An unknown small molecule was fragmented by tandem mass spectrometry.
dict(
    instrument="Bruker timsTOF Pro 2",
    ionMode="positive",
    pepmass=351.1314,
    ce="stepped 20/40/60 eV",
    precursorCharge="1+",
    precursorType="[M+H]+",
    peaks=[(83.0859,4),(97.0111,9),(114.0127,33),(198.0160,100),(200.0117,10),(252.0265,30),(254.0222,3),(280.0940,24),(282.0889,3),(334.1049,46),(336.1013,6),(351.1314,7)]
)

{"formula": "C16H22N4OS2", "smiles": "NC(=O)CCSc1nnc(Cc2cccs2)n1C1CCCCC1"}
